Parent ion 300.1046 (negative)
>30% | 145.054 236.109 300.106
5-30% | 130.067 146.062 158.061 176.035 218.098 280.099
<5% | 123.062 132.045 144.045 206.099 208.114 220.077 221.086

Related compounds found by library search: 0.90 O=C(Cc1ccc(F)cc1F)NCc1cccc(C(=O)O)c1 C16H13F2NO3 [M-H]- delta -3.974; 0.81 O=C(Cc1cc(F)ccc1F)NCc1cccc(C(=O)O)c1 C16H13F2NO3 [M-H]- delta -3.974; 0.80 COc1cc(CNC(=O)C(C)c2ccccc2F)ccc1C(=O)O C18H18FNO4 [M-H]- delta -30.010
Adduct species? [M-H]-
Exact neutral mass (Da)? 301.1114
What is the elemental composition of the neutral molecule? C17H16FNO3
Best-matching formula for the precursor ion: C17H15FNO3-
Note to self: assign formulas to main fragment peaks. 146.062 C9H8NO-, 145.054 C9H7NO-, 130.067 C9H8N-
Structure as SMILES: c1(F)ccccc1C(C)C(=O)NCc1cccc(C(=O)O)c1
Name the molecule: 3-{[2-(2-fluorophenyl)propanamido]methyl}benzoic acid
MS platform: Bruker timsTOF Pro 2
Which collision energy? 20 eV
Collision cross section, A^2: 170.9
